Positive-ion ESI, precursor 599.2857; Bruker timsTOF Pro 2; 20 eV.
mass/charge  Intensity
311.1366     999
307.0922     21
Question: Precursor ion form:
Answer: [2M+Na]+
Question: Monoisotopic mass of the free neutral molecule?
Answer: 288.1474
Question: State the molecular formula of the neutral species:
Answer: C16H20N2O3
Question: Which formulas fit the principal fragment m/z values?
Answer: 311.1366 C16H20N2NaO3+
